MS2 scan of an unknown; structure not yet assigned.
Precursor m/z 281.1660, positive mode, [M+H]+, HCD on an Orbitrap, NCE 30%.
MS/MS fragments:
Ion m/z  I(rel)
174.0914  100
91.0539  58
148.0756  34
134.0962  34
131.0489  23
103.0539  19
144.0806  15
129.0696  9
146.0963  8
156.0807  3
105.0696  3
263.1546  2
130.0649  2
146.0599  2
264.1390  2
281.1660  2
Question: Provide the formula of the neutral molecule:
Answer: C18H20N2O
Question: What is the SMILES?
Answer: NCCN(Cc1ccccc1)C(=O)C1Cc2ccccc21
